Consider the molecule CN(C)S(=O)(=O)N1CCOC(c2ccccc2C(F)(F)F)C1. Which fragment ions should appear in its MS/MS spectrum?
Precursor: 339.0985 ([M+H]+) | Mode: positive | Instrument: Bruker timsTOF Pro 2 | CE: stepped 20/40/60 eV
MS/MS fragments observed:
108.012   12 "C2H6NO2S+"
128.050   28
130.066   9
133.046   28
147.056   9
148.057   44
151.036   15
153.051   9 "C9H7F2+"
159.043   21 "C8H6F3+"
166.047   15
180.063   30
200.069   59 "C10H9F3N+"
202.084   18 "C10H11F3N+"
212.069   15 "C11H9F3N+"
214.084   61 "C11H11F3N+"
230.079   13 "C11H11F3NO+"
231.087   100
275.137   12
294.041   22 "C11H11F3NO3S+"
339.099   24 "C13H18F3N2O3S+"
Collision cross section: 165.9
